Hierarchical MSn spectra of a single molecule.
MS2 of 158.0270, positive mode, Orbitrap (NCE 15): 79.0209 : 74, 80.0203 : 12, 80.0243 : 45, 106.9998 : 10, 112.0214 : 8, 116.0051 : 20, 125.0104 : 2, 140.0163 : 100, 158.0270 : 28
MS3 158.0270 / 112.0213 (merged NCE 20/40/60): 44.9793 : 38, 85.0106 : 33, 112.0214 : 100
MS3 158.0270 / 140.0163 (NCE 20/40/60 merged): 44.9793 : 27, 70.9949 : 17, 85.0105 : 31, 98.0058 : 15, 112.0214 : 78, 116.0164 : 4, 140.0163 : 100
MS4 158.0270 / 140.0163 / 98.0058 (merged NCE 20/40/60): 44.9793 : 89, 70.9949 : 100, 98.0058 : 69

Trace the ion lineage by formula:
C6H8NO2S+, minus CH2O2 gives C5H6NS+
C6H8NO2S+, minus H2O gives C6H6NOS+, minus C2H2O gives C4H4NS+
1. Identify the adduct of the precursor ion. [M+H]+
2. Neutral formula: C6H7NO2S
3. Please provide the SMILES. O=C(O)CCc1cscn1
